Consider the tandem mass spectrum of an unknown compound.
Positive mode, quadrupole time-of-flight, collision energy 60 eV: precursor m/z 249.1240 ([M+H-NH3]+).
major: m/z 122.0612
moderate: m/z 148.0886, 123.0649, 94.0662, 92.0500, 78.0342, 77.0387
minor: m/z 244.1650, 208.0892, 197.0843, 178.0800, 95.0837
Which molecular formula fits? C13H19N3O3
Tentative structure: COC1CC(C(N)=O)N(C(=O)c2ccc(C)n2C)C1
